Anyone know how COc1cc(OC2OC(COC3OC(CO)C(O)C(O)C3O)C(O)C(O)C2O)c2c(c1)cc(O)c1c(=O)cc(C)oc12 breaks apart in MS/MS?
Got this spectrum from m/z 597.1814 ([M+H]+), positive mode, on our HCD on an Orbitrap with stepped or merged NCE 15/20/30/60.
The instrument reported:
strong (>30%): 273.076 435.129
medium (5-30%): 230.058
weak (<5%): 85.028 258.052 597.180
